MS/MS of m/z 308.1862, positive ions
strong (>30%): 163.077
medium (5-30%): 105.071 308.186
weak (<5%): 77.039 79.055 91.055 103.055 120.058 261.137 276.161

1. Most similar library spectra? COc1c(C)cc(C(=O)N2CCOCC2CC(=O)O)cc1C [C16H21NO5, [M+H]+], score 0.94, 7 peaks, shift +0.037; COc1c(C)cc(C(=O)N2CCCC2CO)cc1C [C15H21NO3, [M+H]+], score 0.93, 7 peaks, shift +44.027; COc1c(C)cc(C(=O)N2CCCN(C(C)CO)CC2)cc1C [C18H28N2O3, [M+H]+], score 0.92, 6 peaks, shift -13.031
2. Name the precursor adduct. [M+H]+
3. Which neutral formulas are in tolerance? C17H25NO4 (+1.8 ppm), C12H26ClN5O2 (+4.6 ppm), C11H26N5O3P (+5.2 ppm), C10H22FN7O3 (+6.9 ppm), C15H24F3NO2 (+9.8 ppm); 16 CHNOPSFCl formulas within 10 ppm
4. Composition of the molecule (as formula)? C17H25NO4
5. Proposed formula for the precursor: C17H26NO4+
6. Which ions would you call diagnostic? 77.039 = phenyl
7. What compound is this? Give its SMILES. COCC1CC(OC)CN1C(=O)c1cc(C)c(OC)c(C)c1
8. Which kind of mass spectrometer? Bruker timsTOF Pro 2
9. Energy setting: stepped 20/40/60 eV
10. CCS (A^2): 173.9
